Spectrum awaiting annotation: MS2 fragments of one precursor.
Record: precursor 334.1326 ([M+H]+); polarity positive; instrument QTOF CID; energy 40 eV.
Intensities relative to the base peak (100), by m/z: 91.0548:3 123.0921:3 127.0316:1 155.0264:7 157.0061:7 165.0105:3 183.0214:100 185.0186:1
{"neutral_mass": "333.1244", "precursor_ion": "C17H21ClN3O2+", "formula": "C17H20ClN3O2", "rdbe": "9", "smiles": "Clc1cc(CNCC2CCCn3ccnc32)cc2c1OCCO2"}
